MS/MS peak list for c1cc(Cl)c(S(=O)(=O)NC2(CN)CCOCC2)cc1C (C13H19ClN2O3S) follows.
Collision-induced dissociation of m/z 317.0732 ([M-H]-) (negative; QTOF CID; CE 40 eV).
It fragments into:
(140.0269, 37)
(146.0276, 11)
(162.0229, 22)
(188.9786, 56)
(193.0644, 11)
(195.0694, 41)
(203.9890, 67)
(317.0734, 100)
